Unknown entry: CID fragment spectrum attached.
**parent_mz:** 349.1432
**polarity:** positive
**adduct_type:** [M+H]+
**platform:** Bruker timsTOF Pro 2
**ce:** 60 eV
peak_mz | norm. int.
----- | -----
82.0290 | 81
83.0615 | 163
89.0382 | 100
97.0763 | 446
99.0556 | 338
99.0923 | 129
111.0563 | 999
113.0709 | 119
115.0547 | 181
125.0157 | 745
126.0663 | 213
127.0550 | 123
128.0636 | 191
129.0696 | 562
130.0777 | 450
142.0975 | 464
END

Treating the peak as [M+H]+ leaves a neutral of 349.1432 - 1.0073 = 348.1359 Da.
My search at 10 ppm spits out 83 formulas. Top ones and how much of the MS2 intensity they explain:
C12H18F2N6O4 +0.5 ppm, 98%
C13H22FN4O4P -1.0 ppm, 100%
C17H21ClN4O2 +1.8 ppm, 100%
C16H21N4O3P +2.3 ppm, 100%
C15H17FN6O3 +3.8 ppm, 100%
Although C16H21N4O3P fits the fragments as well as C17H21ClN4O2 does, the formula is C17H21ClN4O2 (+1.8 ppm, RDBE 9).
Taking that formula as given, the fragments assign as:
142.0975 C6H12N3O+, loss of C11H10ClNO
130.0777 C10H10+, loss of C7H12ClN4O2
129.0696 C10H9+, loss of C7H13ClN4O2
125.0157 C7H6Cl+, loss of C10H16N4O2; chlorobenzyl
111.0563 C5H7N2O+, loss of C12H15ClN2O
99.0556 C4H7N2O+, loss of C13H15ClN2O
97.0763 C5H9N2+, loss of C12H13ClN2O2
Rough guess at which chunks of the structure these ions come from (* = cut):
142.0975 *N1CCN2C(=O)NCC2C1
130.0777 *c1ccc(C2CC(*)C2)cc1
129.0696 *c1ccc(C2CC(*)C2)cc1
125.0157 *C(*)c1ccc(Cl)cc1
Correct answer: O=C(NC1CC(c2ccc(Cl)cc2)C1)N1CCN2C(=O)NCC2C1 with formula C17H21ClN4O2
